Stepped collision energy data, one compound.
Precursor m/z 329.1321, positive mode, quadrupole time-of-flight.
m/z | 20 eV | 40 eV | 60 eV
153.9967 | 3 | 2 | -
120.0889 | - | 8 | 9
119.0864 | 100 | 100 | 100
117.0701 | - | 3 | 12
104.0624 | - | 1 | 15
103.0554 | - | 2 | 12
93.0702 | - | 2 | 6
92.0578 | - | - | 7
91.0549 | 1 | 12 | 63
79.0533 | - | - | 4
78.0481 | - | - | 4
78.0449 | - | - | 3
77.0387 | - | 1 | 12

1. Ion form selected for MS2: [M+H]+
2. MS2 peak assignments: 119.0864 C9H11+, 117.0701 C9H9+, 104.0624 C8H8+, 103.0554 C8H7+, 91.0549 C7H7+, 77.0387 C6H5+
3. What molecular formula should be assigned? C18H20N2O2S
4. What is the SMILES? c1cc(C)c(C)cc1CN(C(=O)c1ccc(C(N)=O)s1)C1CC1
5. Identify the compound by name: N2-cyclopropyl-N2-[(3,4-dimethylphenyl)methyl]thiophene-2,5-dicarboxamide
